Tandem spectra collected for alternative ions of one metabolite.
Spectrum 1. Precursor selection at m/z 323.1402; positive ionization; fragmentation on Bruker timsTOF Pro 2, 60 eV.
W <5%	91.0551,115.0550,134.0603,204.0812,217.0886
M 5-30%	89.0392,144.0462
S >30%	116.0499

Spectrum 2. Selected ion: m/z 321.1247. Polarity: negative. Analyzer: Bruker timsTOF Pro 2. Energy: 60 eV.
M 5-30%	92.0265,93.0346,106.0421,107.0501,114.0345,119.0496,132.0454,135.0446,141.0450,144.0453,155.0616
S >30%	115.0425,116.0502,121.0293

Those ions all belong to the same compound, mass 322.1329 from 323.1402 as [M+H]+; 322.1320 from 321.1247 as [M-H]-.
formula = C19H18N2O3
fragments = from the [M-H]- precursor, 141.0450 C9H5N2-; 121.0293 C7H5O2-; 116.0502 C8H6N-; 115.0425 C8H5N-; 92.0265 C6H4O-
smiles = O=C(c1cccc2[nH]ccc12)N1CCOC(c2cccc(O)c2)C1
